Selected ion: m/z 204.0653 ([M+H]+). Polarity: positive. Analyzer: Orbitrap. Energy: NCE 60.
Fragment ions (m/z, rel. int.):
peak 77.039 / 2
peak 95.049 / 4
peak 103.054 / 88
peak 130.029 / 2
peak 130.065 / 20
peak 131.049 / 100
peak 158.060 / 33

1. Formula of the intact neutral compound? C11H9NO3
2. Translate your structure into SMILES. O=C(O)Cc1cc2ccccc2c(=O)[nH]1
